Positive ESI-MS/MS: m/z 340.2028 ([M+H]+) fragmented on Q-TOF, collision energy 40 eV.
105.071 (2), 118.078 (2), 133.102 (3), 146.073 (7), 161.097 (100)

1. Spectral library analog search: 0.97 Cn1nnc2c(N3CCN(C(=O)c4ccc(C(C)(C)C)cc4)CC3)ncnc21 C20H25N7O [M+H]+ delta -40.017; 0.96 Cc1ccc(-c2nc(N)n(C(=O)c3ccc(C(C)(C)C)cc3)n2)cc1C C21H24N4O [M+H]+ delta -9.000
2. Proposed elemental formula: C20H25N3O2
3. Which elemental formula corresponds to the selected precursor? C20H26N3O2+
4. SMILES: CC(C)(C)c1ccc(C(=O)NCCC(=O)NCc2ccncc2)cc1
